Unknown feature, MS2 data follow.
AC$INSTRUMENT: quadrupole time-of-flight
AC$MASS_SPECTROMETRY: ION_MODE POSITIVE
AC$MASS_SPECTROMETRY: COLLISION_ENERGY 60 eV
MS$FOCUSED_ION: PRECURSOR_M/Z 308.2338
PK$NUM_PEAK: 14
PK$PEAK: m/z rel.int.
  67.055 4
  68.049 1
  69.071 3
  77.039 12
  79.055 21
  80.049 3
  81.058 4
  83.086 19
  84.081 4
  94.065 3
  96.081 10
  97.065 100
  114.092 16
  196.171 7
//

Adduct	[M+H]+
Formula	C17H29N3O2
Smiles	CC(C)c1noc(C(NC2CCCCC2)C2CCOCC2)n1
